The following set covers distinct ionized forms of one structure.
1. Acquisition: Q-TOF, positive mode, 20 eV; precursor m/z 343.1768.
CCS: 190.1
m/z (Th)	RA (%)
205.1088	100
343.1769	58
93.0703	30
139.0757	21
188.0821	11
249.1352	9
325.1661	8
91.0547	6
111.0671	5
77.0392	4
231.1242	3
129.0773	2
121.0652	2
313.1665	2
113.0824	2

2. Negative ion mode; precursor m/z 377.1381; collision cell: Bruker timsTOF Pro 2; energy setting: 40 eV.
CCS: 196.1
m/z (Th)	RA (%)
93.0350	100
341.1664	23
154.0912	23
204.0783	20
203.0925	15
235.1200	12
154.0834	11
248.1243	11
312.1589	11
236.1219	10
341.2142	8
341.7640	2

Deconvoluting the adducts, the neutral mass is 342.1695 from 343.1768 as [M+H]+, 342.1687 from 377.1381 as [M+Cl]-.
1. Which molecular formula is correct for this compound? C18H22N4O3
2. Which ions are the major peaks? from the [M+Cl]- precursor, 312.1589 C17H20N4O2-, 235.1200 C11H15N4O2-, 204.0783 C10H10N3O2-, 203.0925 C10H11N4O-, 93.0350 C6H5O-
3. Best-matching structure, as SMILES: O=C(NCc1nc(COc2ccccc2)n[nH]1)C1CC12CCOCC2
